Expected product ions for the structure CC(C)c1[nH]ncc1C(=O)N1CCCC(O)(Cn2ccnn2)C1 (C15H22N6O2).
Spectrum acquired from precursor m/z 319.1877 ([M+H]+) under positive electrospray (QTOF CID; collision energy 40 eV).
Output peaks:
ProductMz: 85.065, 96.081, 109.040, 109.077, 114.092, 119.061, 122.048, 137.072, 183.125
I(rel): 0.03, 0.11, 0.04, 0.04, 0.06, 0.07, 0.02, 1.00, 0.08
label: C5H9O+, C6H10N+, C5H5N2O+, C6H9N2+, C6H12NO+, C7H7N2+, -, C7H9N2O+, C8H15N4O+
Collision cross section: 173.4
